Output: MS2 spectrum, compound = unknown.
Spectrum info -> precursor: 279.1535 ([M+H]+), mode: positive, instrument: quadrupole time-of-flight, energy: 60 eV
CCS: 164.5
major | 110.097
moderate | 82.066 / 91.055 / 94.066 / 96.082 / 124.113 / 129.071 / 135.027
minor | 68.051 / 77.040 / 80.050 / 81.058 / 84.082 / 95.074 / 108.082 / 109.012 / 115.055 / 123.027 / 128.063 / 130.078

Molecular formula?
C15H22N2OS
Proposed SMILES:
CCC(C(N)=O)N1CCC(CSc2ccccc2)C1
